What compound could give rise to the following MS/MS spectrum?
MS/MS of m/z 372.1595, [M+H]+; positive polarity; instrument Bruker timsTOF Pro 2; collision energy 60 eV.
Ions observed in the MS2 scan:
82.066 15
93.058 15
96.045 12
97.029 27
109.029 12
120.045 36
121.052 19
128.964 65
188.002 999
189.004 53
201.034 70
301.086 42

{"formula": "C16H25N3O5S", "name": "4-[(2S,4S)-4-methoxy-2-[(pyrrolidin-1-yl)methyl]pyrrolidine-1-carbonyl]-5-methylfuran-2-sulfonamide", "smiles": "COC1CC(CN2CCCC2)N(C(=O)c2cc(S(N)(=O)=O)oc2C)C1"}
